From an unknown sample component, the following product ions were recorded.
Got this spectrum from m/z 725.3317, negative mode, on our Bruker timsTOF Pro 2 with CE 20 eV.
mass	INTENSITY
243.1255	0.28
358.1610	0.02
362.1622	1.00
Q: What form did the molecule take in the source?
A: [2M-H]-
Q: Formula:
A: C20H21N5O2
Q: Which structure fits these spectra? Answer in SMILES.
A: O=C(Nc1ccc2[nH]ncc2c1)C1CCCN(C(=O)Nc2ccccc2)C1
